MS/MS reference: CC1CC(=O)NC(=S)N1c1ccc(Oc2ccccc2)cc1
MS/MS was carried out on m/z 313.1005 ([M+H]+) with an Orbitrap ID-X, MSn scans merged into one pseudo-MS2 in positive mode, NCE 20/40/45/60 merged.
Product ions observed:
tall, above 30% of base peak: 212.1070	313.1005
medium, 5-30%: 69.0333	91.0541	118.0650	119.0728	228.0478	245.0744
